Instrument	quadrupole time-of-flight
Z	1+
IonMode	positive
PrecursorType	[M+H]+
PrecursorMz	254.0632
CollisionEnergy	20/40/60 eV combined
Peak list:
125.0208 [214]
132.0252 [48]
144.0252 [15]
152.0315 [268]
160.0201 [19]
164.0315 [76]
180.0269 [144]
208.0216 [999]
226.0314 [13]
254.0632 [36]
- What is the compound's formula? C12H9F2NO3
- Best-matching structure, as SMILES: c1(F)cc(F)cc2c(O)c(C(=O)OCC)cnc12
